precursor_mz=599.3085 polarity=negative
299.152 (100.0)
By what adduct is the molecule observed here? [2M-H]-
Formula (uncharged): C16H20N4O2
Q: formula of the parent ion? C32H39N8O4-
Instrument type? Bruker timsTOF Pro 2
Which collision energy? 20 eV
CCS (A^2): 234.7
